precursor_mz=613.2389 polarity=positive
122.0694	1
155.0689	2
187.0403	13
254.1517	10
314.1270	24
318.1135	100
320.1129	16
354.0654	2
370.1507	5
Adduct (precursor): [2M+Na]+. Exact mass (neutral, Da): 295.1242. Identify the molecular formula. C15H21NO3S. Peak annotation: 318.1135 C15H21NNaO3S+; 187.0403 C6H12NaO3S+. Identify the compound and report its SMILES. Cc1cccc2c1N(S(=O)(=O)CCC1CCCO1)CC2. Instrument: Bruker timsTOF Pro 2. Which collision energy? 40 eV. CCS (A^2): 235.0.
